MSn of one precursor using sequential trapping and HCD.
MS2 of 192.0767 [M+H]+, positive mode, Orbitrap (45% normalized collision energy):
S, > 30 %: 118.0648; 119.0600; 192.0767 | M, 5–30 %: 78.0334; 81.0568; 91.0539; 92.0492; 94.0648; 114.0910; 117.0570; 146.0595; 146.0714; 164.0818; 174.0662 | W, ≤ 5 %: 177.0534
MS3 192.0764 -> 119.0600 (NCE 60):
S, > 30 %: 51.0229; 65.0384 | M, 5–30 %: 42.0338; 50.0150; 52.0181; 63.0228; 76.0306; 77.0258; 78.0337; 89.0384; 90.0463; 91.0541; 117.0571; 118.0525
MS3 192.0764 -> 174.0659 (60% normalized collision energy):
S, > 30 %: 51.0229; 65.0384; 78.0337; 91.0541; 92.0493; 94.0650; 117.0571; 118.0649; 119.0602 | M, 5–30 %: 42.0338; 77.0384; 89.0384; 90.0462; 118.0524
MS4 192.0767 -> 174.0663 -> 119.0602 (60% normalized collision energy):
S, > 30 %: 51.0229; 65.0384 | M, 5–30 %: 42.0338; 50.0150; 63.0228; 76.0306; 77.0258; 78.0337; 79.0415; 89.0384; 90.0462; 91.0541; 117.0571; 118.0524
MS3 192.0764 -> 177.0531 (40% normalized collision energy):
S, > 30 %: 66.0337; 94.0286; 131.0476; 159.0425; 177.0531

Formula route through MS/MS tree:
C9H10N3O2+ -(H2O)-> C9H8N3O+ -(C2HNO)-> C7H7N2+
C9H10N3O2+ -(CH3)-> C8H7N3O2+
Molecular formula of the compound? C9H9N3O2. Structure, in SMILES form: Cn1ccc(-c2cc(C(=O)O)[nH]n2)c1.
